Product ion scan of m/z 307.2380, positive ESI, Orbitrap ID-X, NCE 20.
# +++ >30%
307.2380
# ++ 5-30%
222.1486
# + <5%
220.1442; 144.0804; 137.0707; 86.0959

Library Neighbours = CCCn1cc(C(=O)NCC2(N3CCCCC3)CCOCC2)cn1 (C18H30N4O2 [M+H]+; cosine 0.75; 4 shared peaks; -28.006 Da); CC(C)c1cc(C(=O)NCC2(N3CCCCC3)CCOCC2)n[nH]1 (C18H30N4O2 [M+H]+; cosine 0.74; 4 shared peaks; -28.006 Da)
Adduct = [M+H]+
Candidate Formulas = C18H30N2O2 (0.0 ppm), C11H30N8S (-2.3 ppm), C13H31ClN6 (+2.8 ppm), C15H31FN2O3 (-3.7 ppm)
Formula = C18H30N2O2
Neutral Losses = C5H11N (piperidine) to 222.1486
Smiles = CC12CCC(C(=O)NCCN3CCCCC3)(CC1=O)C2(C)C
